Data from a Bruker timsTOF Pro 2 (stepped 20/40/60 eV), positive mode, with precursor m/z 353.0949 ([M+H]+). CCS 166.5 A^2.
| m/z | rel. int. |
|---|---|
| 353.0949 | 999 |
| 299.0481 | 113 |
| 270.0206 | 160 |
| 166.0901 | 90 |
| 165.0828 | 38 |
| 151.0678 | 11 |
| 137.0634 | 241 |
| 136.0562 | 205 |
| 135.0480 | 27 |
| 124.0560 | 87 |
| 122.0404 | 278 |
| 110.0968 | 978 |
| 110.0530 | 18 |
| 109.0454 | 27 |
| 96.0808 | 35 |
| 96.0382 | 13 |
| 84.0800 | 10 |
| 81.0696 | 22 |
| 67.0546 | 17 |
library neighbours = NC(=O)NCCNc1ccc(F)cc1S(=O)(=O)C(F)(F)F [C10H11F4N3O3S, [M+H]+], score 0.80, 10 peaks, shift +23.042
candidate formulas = C14H16F4N2O2S (+2.2 ppm), C8H19ClF2N6O3S (-5.6 ppm), C9H14F6N6S (-8.1 ppm), C18H19Cl2FN2 (-9.4 ppm); 127 CHNOPSFCl formulas within 10 ppm
formula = C14H16F4N2O2S
diagnostic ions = 109.0454 = fluorobenzyl
rdbe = 6
groups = sulfone; tertiary amine; aniline nitrogen; benzene ring; trifluoromethyl; aryl fluoride
smiles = O=S(=O)(c1cc(F)ccc1NCCN1CC=CCC1)C(F)(F)F
